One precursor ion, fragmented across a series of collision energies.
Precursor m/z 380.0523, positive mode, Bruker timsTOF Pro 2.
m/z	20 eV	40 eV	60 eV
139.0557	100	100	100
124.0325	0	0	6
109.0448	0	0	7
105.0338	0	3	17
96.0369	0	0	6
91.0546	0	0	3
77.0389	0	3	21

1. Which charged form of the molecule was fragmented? [M+H]+
2. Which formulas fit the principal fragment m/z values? 139.0557 C8H8FO+, 105.0338 C7H5O+, 77.0389 C6H5+
3. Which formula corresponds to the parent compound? C18H15ClFNO3S
4. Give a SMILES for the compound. COc1ccc(CS(=O)Cc2coc(-c3ccccc3Cl)n2)cc1F
